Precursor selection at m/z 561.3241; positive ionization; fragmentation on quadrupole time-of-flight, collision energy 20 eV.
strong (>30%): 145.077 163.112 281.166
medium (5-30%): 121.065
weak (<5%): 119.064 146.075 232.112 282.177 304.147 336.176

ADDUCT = [2M+H]+
NEUTRAL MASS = 280.1587
FORMULA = C15H21FN2O2
RDBE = 6
GROUPS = urea, benzene ring
SMILES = c1cc(C(C)NC(=O)N2CC(F)C2)ccc1OC(C)C
NAME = 3-fluoro-N-{1-[4-(propan-2-yloxy)phenyl]ethyl}azetidine-1-carboxamide
